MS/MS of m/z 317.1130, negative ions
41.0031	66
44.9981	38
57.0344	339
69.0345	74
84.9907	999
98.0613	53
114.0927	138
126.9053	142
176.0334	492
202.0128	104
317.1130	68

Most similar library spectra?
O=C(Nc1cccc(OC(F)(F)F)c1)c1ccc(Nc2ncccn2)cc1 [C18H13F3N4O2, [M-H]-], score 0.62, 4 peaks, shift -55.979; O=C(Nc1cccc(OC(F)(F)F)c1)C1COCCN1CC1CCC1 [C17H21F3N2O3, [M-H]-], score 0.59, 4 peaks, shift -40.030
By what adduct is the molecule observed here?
[M-H]-
Formula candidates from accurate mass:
C7H17F3N8OS (+1.5 ppm), C10H23ClN2O7 (+2.8 ppm), C14H17F3N2O3 (+3.6 ppm), C12H14N8O3 (+4.4 ppm), C15H24FO2PS (-5.0 ppm); 25 CHNOPSFCl formulas within 5 ppm
Elemental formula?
C14H17F3N2O3
Proposed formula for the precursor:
C14H16F3N2O3-
Which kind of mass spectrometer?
Orbitrap ID-X
Which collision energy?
45% (normalized)
